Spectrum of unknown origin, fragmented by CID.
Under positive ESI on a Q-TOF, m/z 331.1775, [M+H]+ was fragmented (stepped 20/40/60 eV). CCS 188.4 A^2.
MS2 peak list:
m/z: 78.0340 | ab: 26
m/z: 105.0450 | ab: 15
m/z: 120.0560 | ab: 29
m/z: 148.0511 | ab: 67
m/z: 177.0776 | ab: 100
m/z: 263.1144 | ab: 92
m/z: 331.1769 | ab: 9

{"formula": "C17H22N4O3", "smiles": "CCC(OC1CCCC1)C(=O)NCc1nc(-c2ccccn2)no1"}
